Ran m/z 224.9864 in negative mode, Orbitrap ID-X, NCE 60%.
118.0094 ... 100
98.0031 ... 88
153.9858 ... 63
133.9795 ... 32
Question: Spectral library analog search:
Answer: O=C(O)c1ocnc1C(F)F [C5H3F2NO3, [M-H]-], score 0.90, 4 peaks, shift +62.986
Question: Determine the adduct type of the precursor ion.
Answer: [M-H]-
Question: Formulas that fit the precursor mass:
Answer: C5H2F4N4S (+0.2 ppm), C9H6O5S (+0.4 ppm), C9H4ClFN2O2 (-3.8 ppm); 8 CHNOPSFCl formulas within 5 ppm
Question: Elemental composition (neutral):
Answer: C9H4ClFN2O2
Question: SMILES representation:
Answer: O=C(O)c1ncc2cc(Cl)c(F)cc2n1
